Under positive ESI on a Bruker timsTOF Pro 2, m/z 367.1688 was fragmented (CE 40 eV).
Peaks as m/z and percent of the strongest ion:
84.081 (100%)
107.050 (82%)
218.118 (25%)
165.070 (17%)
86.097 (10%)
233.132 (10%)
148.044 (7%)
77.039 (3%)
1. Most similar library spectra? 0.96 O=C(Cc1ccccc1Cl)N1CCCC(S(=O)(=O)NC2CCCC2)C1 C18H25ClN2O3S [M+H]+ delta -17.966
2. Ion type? [M+H]+
3. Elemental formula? C18H26N2O4S
4. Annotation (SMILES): O=C(Cc1ccc(O)cc1)N1CCCC(S(=O)(=O)NC2CCCC2)C1
